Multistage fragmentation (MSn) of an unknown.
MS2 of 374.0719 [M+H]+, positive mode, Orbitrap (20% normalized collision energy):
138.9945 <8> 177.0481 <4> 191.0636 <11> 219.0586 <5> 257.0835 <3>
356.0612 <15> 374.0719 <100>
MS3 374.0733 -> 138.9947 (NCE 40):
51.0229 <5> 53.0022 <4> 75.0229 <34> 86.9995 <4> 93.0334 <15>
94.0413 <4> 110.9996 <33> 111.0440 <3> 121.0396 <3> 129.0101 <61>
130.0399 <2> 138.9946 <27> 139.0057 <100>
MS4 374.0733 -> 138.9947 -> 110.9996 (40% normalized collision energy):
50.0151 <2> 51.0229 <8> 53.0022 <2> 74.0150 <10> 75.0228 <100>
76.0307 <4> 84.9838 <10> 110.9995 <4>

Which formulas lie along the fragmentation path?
C18H17ClN3O2S+ -(C11H13N3OS)-> C7H4ClO+ -(CO)-> C6H4Cl+
{"formula": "C18H16ClN3O2S", "smiles": "Cc1ccc(C)c(N2C(=O)CSC2=NNC(=O)c2ccccc2Cl)c1"}
